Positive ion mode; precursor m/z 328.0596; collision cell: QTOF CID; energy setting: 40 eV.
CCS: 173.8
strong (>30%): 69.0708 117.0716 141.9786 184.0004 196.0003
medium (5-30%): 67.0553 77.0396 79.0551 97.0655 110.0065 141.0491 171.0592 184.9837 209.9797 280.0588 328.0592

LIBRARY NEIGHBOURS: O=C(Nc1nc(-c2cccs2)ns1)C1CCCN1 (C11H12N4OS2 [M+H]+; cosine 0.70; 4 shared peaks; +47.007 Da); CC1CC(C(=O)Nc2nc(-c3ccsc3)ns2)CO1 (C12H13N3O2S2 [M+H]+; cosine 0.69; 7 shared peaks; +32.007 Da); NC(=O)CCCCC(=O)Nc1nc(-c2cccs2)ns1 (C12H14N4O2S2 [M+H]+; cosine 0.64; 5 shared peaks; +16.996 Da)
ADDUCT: [M+H]+
FORMULA: C13H14FN3O2S2
GROUPS: amide; thiophene
SMILES: n1sc(NC(=O)C2(CF)CCOCC2)nc1-c1cccs1
